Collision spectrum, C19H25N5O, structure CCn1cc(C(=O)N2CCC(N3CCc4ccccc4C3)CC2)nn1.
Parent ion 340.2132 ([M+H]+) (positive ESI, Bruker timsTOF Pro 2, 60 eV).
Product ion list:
over 30%: 172.113 [C12H14N+] 170.097 [C12H12N+] 124.051 [C5H6N3O+] 117.070 [C9H9+] 115.055 [C9H7+] 105.070 [C8H9+] 98.061 [C5H8NO+] 80.050 [C5H6N+]
Ion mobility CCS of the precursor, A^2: 177.1
